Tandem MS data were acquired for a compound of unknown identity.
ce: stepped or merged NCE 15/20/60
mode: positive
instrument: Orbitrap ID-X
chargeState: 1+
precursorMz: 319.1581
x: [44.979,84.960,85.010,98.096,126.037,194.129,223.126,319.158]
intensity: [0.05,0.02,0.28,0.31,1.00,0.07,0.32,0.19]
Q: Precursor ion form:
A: [M+H]+
Q: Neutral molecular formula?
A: C16H22N4OS
Q: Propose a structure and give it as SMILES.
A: Cc1nc(C)c(CN2CCC(COc3cnccn3)CC2)s1
Q: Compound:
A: 2-({1-[(2,4-dimethyl-1,3-thiazol-5-yl)methyl]piperidin-4-yl}methoxy)pyrazine
